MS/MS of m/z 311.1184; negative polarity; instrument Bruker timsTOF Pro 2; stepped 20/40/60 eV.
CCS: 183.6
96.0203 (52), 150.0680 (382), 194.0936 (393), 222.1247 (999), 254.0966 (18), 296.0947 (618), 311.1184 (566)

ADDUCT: [M-H]-
NEUTRAL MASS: 312.1256
CANDIDATE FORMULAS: C13H20N4O3S (+0.2 ppm), C21H16N2O (-1.9 ppm), C11H25N2O4PS (-5.1 ppm), C13H20F4N2S (-8.5 ppm); 40 CHNOPSFCl formulas within 10 ppm
FORMULA: C13H20N4O3S
SMILES: COc1nnc(NC(=O)N2CCC(OC3CCC3)CC2)s1
